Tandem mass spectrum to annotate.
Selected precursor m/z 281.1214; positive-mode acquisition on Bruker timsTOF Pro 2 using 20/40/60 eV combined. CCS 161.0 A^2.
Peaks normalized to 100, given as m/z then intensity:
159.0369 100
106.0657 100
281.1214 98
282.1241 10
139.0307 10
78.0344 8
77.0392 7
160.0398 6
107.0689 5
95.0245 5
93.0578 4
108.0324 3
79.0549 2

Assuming [M+H]+, subtracting the adduct gives 281.1214 - 1.0073 = 280.1141 Da for the neutral.
There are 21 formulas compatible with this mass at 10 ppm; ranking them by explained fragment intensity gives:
C13H14F2N4O +2.0 ppm, 94%
C9H21N4O2PS +6.6 ppm, 94%
C11H19F2N2O2P -3.9 ppm, 92%
C8H17FN6O2S +8.4 ppm, 92%
Tie-break: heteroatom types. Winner C13H14F2N4O (+2.0 ppm, RDBE 8); runner-up C9H21N4O2PS needs more element kinds.
Fragments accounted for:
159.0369 C6H5F2N2O+, loss of C7H10N2
139.0307 C6H4FN2O+, loss of C7H11FN2
108.0324 C5H4N2O+, loss of C8H11F2N2
95.0245 C4H3N2O+, loss of C9H12F2N2
78.0344 C5H4N+, loss of C8H11F2N3O
Likely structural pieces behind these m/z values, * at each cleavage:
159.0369 *C(=O)c1ccn(CC(F)F)n1
108.0324 *Cn1ccc(C(*)=O)n1
95.0245 *C(=O)c1ccn(*)n1
78.0344 *c1cccnc1
Top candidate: 1-(2,2-difluoroethyl)-N-[2-(pyridin-3-yl)ethyl]-1H-pyrazole-3-carboxamide, C13H14F2N4O, SMILES n1(CC(F)F)ccc(C(=O)NCCc2cccnc2)n1
